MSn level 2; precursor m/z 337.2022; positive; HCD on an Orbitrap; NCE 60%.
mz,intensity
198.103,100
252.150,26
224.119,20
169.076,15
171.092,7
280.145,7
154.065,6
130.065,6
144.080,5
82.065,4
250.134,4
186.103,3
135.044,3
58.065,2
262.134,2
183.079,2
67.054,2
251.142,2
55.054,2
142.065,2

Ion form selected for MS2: [M+H]+
Suggest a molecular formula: C20H24N4O
Deduced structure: Cc1ccccc1-c1ccc(N2CCC(C(=O)NC3CC3)CC2)nn1
